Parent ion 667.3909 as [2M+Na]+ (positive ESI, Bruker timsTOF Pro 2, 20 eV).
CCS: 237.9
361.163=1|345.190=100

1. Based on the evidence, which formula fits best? C16H26N4O3
